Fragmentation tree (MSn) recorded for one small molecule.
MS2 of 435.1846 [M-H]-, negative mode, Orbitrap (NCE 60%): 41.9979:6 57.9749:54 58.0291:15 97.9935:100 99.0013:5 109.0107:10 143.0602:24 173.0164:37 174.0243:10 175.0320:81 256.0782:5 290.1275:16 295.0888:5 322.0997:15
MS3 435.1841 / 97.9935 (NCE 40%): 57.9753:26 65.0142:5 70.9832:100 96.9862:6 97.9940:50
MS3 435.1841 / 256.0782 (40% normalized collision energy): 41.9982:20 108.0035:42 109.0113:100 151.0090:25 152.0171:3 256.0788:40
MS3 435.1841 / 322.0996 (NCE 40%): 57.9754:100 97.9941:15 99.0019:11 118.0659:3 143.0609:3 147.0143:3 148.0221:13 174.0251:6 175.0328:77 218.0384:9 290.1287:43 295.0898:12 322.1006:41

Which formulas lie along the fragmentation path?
C24H27N4O2S-, minus C21H25N2O2 gives C3H2N2S-
1. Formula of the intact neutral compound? C24H28N4O2S
2. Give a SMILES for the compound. Cc1ccc(CNC(=O)c2ccc(-n3ccnc3SCC(=O)NC(C)(C)C)cc2)cc1
